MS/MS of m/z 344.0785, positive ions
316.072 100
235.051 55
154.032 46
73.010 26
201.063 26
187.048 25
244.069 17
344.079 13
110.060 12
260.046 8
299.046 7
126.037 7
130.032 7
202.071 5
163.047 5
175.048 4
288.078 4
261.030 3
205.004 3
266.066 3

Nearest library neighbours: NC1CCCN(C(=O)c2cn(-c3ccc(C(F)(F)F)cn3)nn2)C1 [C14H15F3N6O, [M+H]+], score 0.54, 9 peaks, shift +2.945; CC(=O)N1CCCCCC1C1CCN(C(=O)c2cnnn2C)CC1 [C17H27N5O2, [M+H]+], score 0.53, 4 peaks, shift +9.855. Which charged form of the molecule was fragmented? [M+H]+. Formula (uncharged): C13H12F3N5OS. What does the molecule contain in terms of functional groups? amide, pyridine, trifluoromethyl. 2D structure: Cc1nnsc1C(=O)NC1CN(c2cc(C(F)(F)F)ccn2)C1. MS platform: Orbitrap ID-X. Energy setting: 15% (normalized).
